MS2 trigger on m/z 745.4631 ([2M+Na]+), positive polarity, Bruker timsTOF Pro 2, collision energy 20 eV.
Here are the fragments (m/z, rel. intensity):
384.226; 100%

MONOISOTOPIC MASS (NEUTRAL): 361.2365. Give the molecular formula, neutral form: C20H31N3O3. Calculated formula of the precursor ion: C40H62N6NaO6+.
